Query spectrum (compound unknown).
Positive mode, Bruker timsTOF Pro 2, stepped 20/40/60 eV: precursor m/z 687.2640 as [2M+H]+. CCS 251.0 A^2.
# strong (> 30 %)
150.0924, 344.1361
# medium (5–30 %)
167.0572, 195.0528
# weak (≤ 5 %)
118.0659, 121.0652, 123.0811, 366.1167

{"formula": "C16H17N5O4", "groups": "methoxy, primary amine, benzene ring, pyrimidine", "smiles": "COc1cccc(CC(N)c2nc(-c3cn(C)c(=O)[nH]c3=O)no2)c1", "name": "5-{5-[1-amino-2-(3-methoxyphenyl)ethyl]-1,2,4-oxadiazol-3-yl}-1-methyl-1,2,3,4-tetrahydropyrimidine-2,4-dione"}
